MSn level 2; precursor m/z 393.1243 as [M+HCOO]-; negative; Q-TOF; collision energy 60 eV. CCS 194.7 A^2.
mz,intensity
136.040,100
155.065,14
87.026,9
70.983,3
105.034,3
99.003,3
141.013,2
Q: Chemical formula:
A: C16H20N4O3S
Q: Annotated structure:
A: CCc1nc(C(C)NC(=O)NCCc2ccc([N+](=O)[O-])cc2)cs1
